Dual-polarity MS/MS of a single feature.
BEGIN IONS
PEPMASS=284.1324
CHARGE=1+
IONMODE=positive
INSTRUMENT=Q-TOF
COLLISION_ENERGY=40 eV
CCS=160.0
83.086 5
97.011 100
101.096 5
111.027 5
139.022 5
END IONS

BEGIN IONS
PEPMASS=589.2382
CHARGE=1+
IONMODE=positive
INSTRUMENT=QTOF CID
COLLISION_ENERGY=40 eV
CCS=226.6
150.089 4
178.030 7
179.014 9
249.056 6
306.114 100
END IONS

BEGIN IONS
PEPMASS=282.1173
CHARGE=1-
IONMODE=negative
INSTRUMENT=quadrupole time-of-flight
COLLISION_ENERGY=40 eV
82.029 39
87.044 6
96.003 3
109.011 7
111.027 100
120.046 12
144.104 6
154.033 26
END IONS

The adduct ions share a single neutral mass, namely 283.1251 from 284.1324 as [M+H]+, 283.1245 from 589.2382 as [2M+Na]+, 283.1246 from 282.1173 as [M-H]-.
Question: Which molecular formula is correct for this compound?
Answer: C14H21NO3S
Question: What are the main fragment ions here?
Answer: from the [2M+Na]+ precursor, 306.114 C14H21NNaO3S+; 178.030 C7H9NNaOS+; 150.089 C7H13NNaO+
Question: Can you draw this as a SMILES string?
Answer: CC(C)(NC(=O)CCc1cccs1)C(C)(C)C(=O)O
